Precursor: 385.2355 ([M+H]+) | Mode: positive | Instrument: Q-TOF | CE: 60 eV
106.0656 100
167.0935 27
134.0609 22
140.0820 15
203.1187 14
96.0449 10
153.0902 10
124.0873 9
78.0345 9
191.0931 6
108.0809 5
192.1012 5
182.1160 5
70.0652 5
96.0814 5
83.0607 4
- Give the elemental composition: C20H28N6O2
- Structurally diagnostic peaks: 70.0652 = pyrrolinium (proline/pyrrolidine immonium)
- Molecular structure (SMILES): CC(C(=O)N1CCC(N(C)Cc2cc(=O)[nH]c(N(C)C)n2)C1)c1cccnc1
